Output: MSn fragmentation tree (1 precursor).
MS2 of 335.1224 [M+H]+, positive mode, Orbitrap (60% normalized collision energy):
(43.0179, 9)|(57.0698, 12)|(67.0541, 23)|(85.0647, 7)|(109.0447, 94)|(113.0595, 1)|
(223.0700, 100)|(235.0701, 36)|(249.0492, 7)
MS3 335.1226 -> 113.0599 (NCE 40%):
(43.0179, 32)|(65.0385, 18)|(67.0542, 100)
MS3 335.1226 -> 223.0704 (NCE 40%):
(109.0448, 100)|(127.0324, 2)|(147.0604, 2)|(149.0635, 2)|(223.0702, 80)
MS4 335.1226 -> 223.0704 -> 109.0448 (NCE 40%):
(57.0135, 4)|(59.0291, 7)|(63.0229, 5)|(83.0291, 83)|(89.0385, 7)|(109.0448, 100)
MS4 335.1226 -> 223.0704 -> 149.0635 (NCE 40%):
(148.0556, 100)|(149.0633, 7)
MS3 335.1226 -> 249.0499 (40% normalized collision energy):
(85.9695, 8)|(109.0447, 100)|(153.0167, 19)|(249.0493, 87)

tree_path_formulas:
C17H20FN2O2S+ -(C11H11FN2S)-> C6H9O2+
C17H20FN2O2S+ -(C6H8O2)-> C11H12FN2S+ -(C4H6N2S)-> C7H6F+
C17H20FN2O2S+ -(C5H10O)-> C12H10FN2OS+
Top-ranked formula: C17H19FN2O2S
Give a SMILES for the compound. Cc1nc(NC(=O)C2CCCOC2)sc1Cc1ccc(F)cc1
